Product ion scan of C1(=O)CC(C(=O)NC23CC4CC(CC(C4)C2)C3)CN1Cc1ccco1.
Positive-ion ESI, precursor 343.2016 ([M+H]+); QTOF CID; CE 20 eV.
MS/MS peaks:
Abundant, 30-100%: 81.0341, 135.1174, 275.1759, 343.2024. Less abundant, 5-30%: 215.1438. Low abundance, 0-5%: 141.0671.
CCS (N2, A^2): 187.9
